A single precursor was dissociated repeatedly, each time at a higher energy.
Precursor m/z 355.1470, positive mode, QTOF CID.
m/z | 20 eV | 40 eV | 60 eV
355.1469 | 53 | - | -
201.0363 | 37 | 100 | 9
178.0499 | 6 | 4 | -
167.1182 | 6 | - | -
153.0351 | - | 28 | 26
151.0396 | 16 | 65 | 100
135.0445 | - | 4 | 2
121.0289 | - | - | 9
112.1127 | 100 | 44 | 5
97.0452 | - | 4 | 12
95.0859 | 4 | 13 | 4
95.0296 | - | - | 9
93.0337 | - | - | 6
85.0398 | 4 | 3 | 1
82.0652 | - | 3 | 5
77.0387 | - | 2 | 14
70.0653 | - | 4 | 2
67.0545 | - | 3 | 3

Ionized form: [M+H]+
What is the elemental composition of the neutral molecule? C17H20F2N2O4
Proposed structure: O=C(NCc1cc2c(cc1OC(F)F)OCO2)NCC1(C2CC2)CC1
